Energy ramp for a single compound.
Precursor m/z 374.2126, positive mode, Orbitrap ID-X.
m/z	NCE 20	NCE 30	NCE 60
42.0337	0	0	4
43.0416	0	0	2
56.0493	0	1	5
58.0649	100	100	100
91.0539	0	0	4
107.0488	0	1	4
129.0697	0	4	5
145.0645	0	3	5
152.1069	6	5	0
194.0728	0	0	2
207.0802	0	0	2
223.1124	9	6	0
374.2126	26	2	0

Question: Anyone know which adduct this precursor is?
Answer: [M+H]+
Question: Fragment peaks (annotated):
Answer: 58.0649 C3H8N+
Question: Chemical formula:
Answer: C25H27NO2
Question: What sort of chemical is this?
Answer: Stilbenes
Question: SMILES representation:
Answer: CCC(=C(c1ccc(O)cc1)c1ccc(OCCNC)cc1)c1ccccc1
Question: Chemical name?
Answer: Endoxifen
